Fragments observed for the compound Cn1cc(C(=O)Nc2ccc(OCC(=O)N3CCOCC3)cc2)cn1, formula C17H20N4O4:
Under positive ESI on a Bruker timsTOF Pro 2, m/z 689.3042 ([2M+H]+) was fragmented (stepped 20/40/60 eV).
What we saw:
abundant, > 30 %: m/z 345.1556 [C17H21N4O4+]
less abundant, 5–30 %: m/z 88.0756 [C4H10NO+]; 109.0401 [C5H5N2O+]; 217.0846; 230.0919 [C12H12N3O2+]; 258.0873 [C13H12N3O3+]
Ion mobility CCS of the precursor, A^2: 258.5
